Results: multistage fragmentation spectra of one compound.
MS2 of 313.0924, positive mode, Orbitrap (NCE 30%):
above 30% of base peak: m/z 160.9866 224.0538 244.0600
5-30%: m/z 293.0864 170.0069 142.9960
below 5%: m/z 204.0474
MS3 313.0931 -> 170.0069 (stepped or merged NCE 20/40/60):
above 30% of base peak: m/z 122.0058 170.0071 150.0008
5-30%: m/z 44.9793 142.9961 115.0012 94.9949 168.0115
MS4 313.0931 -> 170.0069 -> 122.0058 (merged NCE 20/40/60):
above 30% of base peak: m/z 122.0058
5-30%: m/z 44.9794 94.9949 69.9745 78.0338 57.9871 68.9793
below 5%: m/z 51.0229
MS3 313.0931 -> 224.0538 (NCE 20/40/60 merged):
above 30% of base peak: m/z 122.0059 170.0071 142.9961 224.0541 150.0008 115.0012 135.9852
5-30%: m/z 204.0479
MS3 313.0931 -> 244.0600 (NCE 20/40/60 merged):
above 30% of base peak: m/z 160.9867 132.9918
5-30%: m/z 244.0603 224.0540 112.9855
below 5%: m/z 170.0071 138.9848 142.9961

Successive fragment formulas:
C13H15F2N4OS+ -(C6H10FN3)-> C7H5FNOS+ -(CHFO)-> C6H4NS+
C13H15F2N4OS+ -(C2H4FN3)-> C11H11FNOS+
C13H15F2N4OS+ -(C2H3N3)-> C11H12F2NOS+
Adduct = [M+H]+
Formula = C13H14F2N4OS
Smiles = O=C(c1ccsc1C(F)F)N1CCCC(n2cncn2)C1
